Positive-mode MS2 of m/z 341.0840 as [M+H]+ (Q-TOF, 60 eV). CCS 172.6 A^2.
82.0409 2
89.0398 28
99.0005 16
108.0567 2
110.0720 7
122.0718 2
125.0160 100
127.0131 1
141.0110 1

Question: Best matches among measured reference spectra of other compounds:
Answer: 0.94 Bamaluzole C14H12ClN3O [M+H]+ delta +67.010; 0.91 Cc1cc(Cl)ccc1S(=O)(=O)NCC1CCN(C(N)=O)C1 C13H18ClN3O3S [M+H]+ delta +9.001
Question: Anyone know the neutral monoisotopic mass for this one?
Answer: 340.0761
Question: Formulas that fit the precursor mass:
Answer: C9H20ClF3N4S2 (-0.8 ppm), C14H17ClN4O2S (+1.9 ppm), C9H17FN6O3S2 (-6.0 ppm), C12H21O7PS (+6.4 ppm), C10H19ClF2O8 (+9.0 ppm); 109 CHNOPSFCl formulas within 10 ppm
Question: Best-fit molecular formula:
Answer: C14H17ClN4O2S
Question: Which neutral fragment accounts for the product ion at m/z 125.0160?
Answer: C7H12N4O2S
Question: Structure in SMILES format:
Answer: S(=O)(=O)(NCCn1cnnc1C1CC1)c1c(C)cccc1Cl
